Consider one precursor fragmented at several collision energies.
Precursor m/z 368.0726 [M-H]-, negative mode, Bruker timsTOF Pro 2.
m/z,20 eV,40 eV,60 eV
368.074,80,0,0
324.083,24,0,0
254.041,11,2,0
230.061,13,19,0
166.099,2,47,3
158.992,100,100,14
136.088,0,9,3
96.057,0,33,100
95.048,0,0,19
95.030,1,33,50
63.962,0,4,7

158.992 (C6H4FO2S-) dominates at low energy and 96.057 (C4H6N3-) at high energy.
1. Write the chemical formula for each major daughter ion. 324.083 C14H15FN3O3S-; 254.041 C10H9FN3O2S-; 230.061 C8H12N3O3S-; 166.099 C8H12N3O-; 158.992 C6H4FO2S-; 96.057 C4H6N3-; 95.048 C6H7O-; 95.030 C6H4F-
2. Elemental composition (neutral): C15H16FN3O5S
3. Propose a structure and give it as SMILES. Cc1c(NS(=O)(=O)c2cc(F)cc(C(=O)O)c2)cnn1C1CCOC1
